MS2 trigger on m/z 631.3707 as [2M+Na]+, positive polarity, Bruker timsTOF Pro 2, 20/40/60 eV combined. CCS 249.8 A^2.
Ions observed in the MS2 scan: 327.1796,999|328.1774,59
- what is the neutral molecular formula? C16H24N4O2
- Label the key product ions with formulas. 327.1796 C16H24N4NaO2+
